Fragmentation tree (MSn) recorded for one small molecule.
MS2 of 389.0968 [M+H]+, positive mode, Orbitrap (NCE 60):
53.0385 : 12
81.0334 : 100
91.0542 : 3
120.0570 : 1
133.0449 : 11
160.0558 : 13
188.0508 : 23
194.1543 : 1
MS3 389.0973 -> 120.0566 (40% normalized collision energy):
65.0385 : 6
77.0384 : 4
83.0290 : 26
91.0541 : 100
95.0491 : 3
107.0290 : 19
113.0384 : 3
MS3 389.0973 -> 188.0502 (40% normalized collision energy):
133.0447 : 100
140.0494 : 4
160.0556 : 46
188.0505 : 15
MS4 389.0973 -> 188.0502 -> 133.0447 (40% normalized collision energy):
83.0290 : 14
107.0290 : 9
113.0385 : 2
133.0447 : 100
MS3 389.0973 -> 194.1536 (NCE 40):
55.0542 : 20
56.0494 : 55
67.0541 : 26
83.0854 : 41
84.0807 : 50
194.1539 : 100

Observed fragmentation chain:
C19H18FN2O4S+ -(C8H11NO3S)-> C11H7FNO+ -(C2HNO)-> C9H6F+
1. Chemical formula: C19H17FN2O4S
2. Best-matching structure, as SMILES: O=C(c1cc(-c2ccc(F)cc2)c[nH]1)N1CC(S(=O)(=O)Cc2ccco2)C1
